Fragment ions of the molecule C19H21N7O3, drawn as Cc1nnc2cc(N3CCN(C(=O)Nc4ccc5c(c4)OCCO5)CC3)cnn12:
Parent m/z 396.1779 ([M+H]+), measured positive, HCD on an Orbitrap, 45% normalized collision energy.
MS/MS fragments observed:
#mass/charge, int (%)
219.136, 100
176.093, 10
396.178, 9
192.125, 8
70.065, 3
245.115, 2
